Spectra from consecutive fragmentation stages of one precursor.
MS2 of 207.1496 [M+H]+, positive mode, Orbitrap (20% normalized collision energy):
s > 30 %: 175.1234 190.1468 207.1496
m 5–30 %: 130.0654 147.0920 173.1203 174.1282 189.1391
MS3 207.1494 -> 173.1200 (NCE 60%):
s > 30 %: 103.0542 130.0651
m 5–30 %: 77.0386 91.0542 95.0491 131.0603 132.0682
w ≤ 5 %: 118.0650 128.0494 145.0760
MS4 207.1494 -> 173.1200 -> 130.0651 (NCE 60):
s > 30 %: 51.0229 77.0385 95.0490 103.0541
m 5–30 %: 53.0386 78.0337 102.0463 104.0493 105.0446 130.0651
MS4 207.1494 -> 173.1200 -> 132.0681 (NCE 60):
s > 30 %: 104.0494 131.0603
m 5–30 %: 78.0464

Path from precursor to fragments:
C12H19N2O+ -(H4NO)-> C12H15N+ -(C3H7)-> C9H8N+
formula: C12H18N2O
smiles: CCCCc1ccc(N=CNO)c(C)c1
